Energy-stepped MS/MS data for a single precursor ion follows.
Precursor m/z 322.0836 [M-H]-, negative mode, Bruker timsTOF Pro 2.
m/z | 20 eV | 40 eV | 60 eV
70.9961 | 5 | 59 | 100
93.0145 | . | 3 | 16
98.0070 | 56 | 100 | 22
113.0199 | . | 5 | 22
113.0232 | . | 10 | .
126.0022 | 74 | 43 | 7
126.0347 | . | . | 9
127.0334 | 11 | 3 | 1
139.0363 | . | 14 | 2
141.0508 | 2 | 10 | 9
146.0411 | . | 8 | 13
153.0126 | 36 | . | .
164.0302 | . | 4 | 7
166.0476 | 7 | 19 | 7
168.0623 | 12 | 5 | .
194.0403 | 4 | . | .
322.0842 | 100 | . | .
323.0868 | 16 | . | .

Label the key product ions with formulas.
168.0623 C9H8F2N-, 166.0476 C9H6F2N-, 153.0126 C6H5N2OS-, 146.0411 C9H5FN-, 139.0363 C8H5F2-, 127.0334 C5H7N2S-, 126.0022 C5H4NOS-, 98.0070 C4H4NS-
Assigned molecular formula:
C15H15F2N3OS
Best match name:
5,7-difluoro-N-[(4-methyl-1,3-thiazol-5-yl)methyl]-1,2,3,4-tetrahydroisoquinoline-2-carboxamide
Suggested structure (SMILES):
Cc1ncsc1CNC(=O)N1CCc2c(F)cc(F)cc2C1
